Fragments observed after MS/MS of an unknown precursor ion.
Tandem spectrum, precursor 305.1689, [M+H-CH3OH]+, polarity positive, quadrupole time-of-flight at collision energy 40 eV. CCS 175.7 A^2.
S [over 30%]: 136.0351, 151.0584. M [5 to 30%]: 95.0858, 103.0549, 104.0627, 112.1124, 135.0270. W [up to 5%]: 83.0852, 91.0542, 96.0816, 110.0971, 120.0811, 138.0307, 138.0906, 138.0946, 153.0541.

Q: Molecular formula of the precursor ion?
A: C17H25N2OS+
Q: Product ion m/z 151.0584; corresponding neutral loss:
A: C8H14N2O
Q: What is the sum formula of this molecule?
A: C18H28N2O2S
Q: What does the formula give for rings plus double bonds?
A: 6
Q: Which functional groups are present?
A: methoxy, urea, thioether, benzene ring
Q: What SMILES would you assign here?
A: COC1(C)CCCN(C(=O)NC(C)c2ccc(SC)cc2)CC1
